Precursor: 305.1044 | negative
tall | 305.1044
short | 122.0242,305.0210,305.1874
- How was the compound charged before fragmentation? [M-H]-
- Formula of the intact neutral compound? C17H14N4O2
- From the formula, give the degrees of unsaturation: 13
- Which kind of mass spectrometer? Orbitrap ID-X
- Collision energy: NCE 20
